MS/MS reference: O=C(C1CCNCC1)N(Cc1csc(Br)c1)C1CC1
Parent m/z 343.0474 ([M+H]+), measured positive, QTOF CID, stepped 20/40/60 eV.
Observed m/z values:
84.0812 = 305
94.0655 = 106
96.0035 = 84
112.0761 = 999
174.9215 = 719
231.9793 = 222
343.0480 = 767
